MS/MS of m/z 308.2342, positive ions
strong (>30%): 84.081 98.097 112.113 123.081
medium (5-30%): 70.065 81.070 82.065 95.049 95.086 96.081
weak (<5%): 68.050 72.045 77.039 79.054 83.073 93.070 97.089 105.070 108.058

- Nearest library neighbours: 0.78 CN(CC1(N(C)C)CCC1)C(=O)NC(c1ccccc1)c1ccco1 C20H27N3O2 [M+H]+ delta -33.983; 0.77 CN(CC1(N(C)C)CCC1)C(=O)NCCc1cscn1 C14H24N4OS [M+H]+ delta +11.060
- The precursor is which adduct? [M+H]+
- Top-ranked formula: C17H29N3O2
- Main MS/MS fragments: 123.081 C8H11O+, 112.113 C7H14N+, 98.097 C6H12N+, 96.081 C6H10N+, 95.086 C7H11+, 95.049 C6H7O+, 84.081 C5H10N+, 82.065 C5H8N+
- Output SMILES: Cc1cc(C(C)NC(=O)N(C)CC2(N(C)C)CCC2)c(C)o1
- Instrument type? Bruker timsTOF Pro 2
- Energy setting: 60 eV
- CCS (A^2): 178.8
